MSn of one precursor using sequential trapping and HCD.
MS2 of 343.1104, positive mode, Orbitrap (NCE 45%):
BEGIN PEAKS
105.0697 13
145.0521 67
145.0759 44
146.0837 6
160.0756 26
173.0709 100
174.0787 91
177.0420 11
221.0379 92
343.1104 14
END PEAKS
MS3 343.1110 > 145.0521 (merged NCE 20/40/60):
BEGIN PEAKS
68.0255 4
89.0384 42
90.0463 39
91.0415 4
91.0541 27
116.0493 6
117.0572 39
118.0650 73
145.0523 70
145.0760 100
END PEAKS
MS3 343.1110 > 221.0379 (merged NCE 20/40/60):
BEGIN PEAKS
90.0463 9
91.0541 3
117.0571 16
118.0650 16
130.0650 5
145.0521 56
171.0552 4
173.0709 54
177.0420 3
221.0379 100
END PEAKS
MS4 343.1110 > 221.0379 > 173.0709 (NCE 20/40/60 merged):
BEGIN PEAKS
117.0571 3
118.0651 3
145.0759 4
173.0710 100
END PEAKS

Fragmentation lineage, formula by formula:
C18H19N2O3S+ -(C9H12NO2S)-> C9H7NO+
C18H19N2O3S+ -(C8H10O)-> C10H9N2O2S+ -(OS)-> C10H9N2O+
Ion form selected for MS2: [M+H]+. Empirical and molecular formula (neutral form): C18H18N2O3S. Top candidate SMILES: Cc1cccc(CS(=O)(=O)NCc2ccc(-c3ccco3)nc2)c1.
